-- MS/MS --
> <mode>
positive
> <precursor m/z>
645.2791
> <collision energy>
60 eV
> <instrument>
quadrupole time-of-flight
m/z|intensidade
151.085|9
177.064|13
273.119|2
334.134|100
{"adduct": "[2M+Na]+", "formula": "C15H19F2N3O2", "fragments": "177.064 C7H10N2NaO2+, 151.085 C6H12N2NaO+", "rdbe": "7", "smiles": "O=C(NCCc1cc(F)ccc1F)NC1CCCCNC1=O"}
